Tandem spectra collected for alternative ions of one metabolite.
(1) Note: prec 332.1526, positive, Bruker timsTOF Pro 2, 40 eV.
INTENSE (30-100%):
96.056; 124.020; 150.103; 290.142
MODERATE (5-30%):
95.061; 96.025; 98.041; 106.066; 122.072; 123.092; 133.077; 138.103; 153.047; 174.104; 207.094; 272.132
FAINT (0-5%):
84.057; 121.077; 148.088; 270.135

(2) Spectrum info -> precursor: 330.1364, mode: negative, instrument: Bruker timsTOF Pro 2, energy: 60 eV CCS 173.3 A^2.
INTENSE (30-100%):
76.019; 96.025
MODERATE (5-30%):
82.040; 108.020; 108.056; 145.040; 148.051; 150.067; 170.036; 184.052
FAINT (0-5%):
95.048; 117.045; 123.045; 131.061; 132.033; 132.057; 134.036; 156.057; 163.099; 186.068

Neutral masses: 331.1453 from 332.1526 as [M+H]+, 331.1437 from 330.1364 as [M-H]-.
State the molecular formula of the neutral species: C16H18FN5O2. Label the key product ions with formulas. from the [M-H]- precursor, 145.040 C8H5N2O-; 108.020 C4H2N3O-; 96.025 C5H3FN-; 82.040 C3H4N3-; 76.019 C5H2N-. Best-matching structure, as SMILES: n1[nH]cc(NC(C)=O)c1C1CCCN(C(=O)c2ccncc2F)C1.
